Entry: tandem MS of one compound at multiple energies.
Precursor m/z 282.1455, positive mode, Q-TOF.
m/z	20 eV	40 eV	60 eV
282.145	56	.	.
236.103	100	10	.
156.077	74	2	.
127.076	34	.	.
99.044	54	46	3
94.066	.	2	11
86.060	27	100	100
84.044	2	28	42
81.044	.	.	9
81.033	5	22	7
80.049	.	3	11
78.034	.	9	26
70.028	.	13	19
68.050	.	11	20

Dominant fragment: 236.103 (C11H14N3O3+) at low energy, 86.060 (C4H8NO+) at high energy.
adduct: [M+H]+
formula: C13H19N3O4
smiles: CCOC1CC(C(=O)N2CCOCC2c2ncon2)C1
name: 4-(3-ethoxycyclobutanecarbonyl)-3-(1,2,4-oxadiazol-3-yl)morpholine
